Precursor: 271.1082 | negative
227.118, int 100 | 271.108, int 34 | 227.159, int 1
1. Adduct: [M-H]-
2. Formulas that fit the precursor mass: C10H17ClN6O (+0.9 ppm), C13H18F2N2S (-1.5 ppm), C15H16N2O3 (-2.3 ppm), C7H18ClFN6O2 (-3.3 ppm), C8H13FN8O2 (+3.4 ppm); 12 CHNOPSFCl formulas within 5 ppm
3. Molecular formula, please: C15H16N2O3
4. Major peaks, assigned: 227.118 C14H15N2O-
5. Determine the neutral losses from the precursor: CO2 (carbon dioxide) to 227.118
6. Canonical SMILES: OC(=O)CC1CCCN1C(=O)c1ccc2cc[nH]c2c1
7. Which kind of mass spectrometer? Orbitrap ID-X
8. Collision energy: NCE 20
